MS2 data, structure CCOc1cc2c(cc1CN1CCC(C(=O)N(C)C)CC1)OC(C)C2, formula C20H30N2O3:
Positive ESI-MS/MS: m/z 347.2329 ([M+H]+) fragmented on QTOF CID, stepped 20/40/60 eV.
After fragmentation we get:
peakList = [(77.0385,0.05),(79.0541,0.04),(91.0545,0.28),(93.0701,0.03),(103.0545,0.05),(105.0701,0.05),(107.0858,0.04),(117.0702,0.06),(119.0495,0.09),(119.0860,0.08),(121.0651,0.09),(135.0810,0.07),(145.1016,0.04),(147.0809,0.40),(149.0602,0.06),(149.0952,0.04),(163.0758,0.18),(163.1123,0.12),(191.1072,1.00),(347.2338,0.75)]
CCS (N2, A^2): 186.4
